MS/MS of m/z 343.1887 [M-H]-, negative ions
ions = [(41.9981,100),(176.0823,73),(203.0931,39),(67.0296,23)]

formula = C17H24N6O2
fragments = 203.0931 C10H11N4O-, 176.0823 C9H10N3O-, 41.9981 CNO-
diagnostic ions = 41.9981 = cyanate
smiles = CC(C)c1noc(CN2CCN(c3nc(C4CC4)cc(=O)[nH]3)CC2)n1
instrument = Orbitrap ID-X
collision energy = NCE 60%
